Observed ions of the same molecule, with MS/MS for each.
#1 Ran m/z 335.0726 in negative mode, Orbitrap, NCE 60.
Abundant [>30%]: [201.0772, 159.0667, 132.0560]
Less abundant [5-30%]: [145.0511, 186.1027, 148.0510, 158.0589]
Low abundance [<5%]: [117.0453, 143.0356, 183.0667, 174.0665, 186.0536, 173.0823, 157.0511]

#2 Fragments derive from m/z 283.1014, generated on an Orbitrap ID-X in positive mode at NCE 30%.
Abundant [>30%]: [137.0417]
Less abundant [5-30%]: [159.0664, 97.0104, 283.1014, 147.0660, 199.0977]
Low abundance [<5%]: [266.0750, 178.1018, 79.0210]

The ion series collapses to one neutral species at 300.1032 from 335.0726 as [M+Cl]-; 300.1047 from 283.1014 as [M+H-H2O]+.
Give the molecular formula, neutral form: C15H16N4OS. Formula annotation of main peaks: from the [M+H-H2O]+ precursor, 199.0977 C11H11N4+, 159.0664 C8H7N4+, 147.0660 C7H7N4+, 137.0417 C8H9S+, 97.0104 C5H5S+. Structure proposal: c1cscc1CC(C)(O)CNc1ncnc2cnccc12.
